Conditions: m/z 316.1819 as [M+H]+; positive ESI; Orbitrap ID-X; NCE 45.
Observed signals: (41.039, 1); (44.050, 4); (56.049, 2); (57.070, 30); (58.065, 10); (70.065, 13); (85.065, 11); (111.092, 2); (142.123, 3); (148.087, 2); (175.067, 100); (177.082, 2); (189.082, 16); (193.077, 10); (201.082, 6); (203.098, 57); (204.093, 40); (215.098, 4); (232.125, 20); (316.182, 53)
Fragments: 232.125 C13H15FN3+; 204.093 C11H11FN3+; 203.098 C12H12FN2+; 189.082 C11H10FN2+; 175.067 C10H8FN2+; 85.065 C5H9O+; 70.065 C4H8N+; 57.070 C4H9+
Formula: C18H22FN3O
Rdbe: 9
Smiles: CCCCC(=O)N1CCCn2nc(-c3ccc(F)cc3)cc2C1
Name: 1-[2-(4-FLUOROPHENYL)-4H,5H,6H,7H,8H-PYRAZOLO[1,5-A][1,4]DIAZEPIN-5-YL]PENTAN-1-ONE
